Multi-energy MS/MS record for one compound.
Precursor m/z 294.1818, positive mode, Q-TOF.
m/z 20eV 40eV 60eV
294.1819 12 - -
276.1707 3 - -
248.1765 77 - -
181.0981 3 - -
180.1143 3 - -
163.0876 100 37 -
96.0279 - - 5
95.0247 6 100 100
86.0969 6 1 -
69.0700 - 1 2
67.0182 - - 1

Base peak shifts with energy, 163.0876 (C9H11N2O+) first, then 95.0247 (C4H3N2O+) at the top of the ramp.
Question: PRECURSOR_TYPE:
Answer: [M+H]+
Question: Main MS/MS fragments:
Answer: 248.1765 C14H22N3O+; 163.0876 C9H11N2O+; 95.0247 C4H3N2O+
Question: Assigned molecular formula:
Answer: C15H23N3O3
Question: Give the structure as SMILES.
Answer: c1cn(C2CCCC2)nc1C(=O)NC(CC(C)C)C(=O)O
Question: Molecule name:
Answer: 2-[(1-cyclopentyl-1H-pyrazol-3-yl)formamido]-4-methylpentanoic acid
